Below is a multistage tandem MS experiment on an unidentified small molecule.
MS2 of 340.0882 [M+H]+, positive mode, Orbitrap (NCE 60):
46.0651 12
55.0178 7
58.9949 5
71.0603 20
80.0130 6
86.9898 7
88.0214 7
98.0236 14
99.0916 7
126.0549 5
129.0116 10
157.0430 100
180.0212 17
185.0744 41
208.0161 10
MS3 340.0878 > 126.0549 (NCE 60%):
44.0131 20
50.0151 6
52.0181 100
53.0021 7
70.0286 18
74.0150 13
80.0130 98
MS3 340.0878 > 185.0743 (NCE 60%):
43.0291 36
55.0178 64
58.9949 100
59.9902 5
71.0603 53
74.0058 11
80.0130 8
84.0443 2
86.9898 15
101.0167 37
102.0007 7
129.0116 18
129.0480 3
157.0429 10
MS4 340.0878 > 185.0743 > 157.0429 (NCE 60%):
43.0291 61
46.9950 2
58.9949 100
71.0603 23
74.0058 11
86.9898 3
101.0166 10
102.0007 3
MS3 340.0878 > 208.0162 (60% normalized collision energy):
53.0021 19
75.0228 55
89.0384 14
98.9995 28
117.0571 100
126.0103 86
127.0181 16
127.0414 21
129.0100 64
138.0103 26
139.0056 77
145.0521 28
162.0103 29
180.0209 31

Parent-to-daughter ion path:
C15H19ClN3O2S+ -(C9H11ClN2S)-> C6H8NO2+
C15H19ClN3O2S+ -(C7H6ClNO)-> C8H13N2OS+ -(C2H4)-> C6H9N2OS+
C15H19ClN3O2S+ -(C5H12N2S)-> C10H7ClNO2+
- Formula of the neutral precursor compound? C15H18ClN3O2S
- Elucidated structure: CCN=C1SC(C(=O)Nc2ccc(Cl)cc2)CC(=O)N1CC
- Putative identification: (2Z)-N-(4-chlorophenyl)-3-ethyl-2-(ethylimino)-4-oxo-1,3-thiazinane-6-carboxamide
